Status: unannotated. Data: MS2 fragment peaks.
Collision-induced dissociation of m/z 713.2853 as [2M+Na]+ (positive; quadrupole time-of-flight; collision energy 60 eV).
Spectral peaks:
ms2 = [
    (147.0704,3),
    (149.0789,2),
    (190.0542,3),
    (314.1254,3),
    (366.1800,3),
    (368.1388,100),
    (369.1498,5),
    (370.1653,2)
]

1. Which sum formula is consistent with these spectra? C18H20FN3O3
2. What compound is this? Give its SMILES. COCCn1nc(C(=O)N2CCCC2c2cccc(F)c2)ccc1=O
